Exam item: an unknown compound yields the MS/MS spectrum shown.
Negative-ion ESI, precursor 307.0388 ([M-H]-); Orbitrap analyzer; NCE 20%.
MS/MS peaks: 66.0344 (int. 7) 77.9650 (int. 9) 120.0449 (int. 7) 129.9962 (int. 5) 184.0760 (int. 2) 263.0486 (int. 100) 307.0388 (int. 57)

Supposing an [M-H]- ion, M works out to 307.0388 + 1.0073 = 308.0461 Da.
The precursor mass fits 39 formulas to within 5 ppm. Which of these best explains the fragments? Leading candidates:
C15H9N4O2P -0.8 ppm, 88%
C11H14F2N2O2S2 -1.3 ppm, 98%
C13H12N2O5S -2.0 ppm, 100%
C12H10FN4O3P -4.5 ppm, 89%
Formula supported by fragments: C13H12N2O5S, -2.0 ppm, RDBE 9.
The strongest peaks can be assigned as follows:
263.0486 C12H11N2O3S-, loss of carbon dioxide (CO2)
129.9962 C4H4NO2S-, loss of C9H7NO3
120.0449 C7H6NO-, loss of C6H5NO4S
77.9650 NO2S-, loss of C13H11NO3
66.0344 C4H4N-, loss of C9H7NO5S
Structural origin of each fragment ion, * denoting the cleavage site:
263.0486 *c1cc(S(=O)(=O)NC2COc3ccccc32)c[nH]1
129.9962 *c1cc(S(*)(=O)=O)c[nH]1
77.9650 *NS(*)(=O)=O
66.0344 *c1c[nH]c(*)c1
This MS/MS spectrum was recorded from O=C(O)c1cc(S(=O)(=O)NC2COc3ccccc32)c[nH]1, which has the formula C13H12N2O5S.
Note: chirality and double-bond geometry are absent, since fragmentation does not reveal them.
